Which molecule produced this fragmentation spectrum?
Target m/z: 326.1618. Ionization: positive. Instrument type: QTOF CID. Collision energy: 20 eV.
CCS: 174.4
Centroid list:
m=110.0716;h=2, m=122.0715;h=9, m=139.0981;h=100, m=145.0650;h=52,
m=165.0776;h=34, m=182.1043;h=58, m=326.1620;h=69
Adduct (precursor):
[M+H]+
Based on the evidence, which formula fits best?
C17H19N5O2
Identify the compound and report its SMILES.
C(C)(NC(=O)NCc1nnc2n1CCC2)c1cc2ccccc2o1
